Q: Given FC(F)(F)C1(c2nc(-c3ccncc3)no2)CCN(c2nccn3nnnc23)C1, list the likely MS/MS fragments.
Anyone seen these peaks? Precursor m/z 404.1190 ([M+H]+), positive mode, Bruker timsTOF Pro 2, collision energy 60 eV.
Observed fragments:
79.043|7, 89.021|6, 105.046|33, 109.027|6, 120.056|8, 121.041|100, 189.058|7, 242.054|13
